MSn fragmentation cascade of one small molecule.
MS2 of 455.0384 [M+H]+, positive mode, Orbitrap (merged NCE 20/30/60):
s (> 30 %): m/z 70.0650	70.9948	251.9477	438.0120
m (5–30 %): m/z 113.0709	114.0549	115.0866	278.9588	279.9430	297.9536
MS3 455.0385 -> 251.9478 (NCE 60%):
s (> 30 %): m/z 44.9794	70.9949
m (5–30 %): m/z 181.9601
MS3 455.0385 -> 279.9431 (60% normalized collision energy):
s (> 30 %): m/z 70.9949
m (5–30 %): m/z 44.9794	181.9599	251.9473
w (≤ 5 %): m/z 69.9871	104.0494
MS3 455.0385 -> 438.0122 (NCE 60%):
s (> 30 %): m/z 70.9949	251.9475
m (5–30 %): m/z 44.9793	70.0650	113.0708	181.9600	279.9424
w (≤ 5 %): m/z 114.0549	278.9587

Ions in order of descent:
C17H20BrN4O4S+ -(C7H13N3O4)-> C10H7BrNS+
C17H20BrN4O4S+ -(C6H13N3O3)-> C11H7BrNOS+
C17H20BrN4O4S+ -(H3N)-> C17H17BrN3O4S+
Formula	C17H19BrN4O4S
Smiles	c1sc(-c2cccc(Br)c2)nc1CC(=O)NC(CCCNC(N)=O)C(=O)O
